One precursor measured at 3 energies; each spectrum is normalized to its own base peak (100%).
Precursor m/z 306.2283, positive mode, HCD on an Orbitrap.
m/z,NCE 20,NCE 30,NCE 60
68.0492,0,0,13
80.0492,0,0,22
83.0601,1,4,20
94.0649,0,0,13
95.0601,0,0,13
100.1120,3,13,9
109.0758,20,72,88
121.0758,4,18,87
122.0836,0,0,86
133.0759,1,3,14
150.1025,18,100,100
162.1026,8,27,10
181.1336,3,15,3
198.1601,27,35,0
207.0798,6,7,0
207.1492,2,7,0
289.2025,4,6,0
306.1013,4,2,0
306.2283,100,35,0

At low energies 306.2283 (C16H28N5O+) dominates the spectrum; 150.1025 (C8H12N3+) does so at high energies.
Adduct: [M+H]+
Fragments: 198.1601 C10H20N3O+, 181.1336 C10H17N2O+, 162.1026 C9H12N3+, 150.1025 C8H12N3+, 133.0759 C8H9N2+, 122.0836 C7H10N2+, 121.0758 C7H9N2+, 109.0758 C6H9N2+
Formula: C16H27N5O
Smiles: C1CCCCCN1C(=O)CN1CC(N)C(c2cncn2C)C1
